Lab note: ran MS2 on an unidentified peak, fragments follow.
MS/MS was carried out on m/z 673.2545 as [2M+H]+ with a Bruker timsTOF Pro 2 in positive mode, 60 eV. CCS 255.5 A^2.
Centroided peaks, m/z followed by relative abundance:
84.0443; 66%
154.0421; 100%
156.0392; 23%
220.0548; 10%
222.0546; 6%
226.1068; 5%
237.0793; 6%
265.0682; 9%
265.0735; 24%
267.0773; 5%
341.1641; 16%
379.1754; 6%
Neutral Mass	336.1241
Precursor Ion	C34H43Cl2N4O6+
Formula	C17H21ClN2O3
Groups	amide, lactam, benzene ring, morpholine, aryl chloride
Smiles	CC1(C)COC(c2cccc(Cl)c2)CN1C(=O)C1CCC(=O)N1
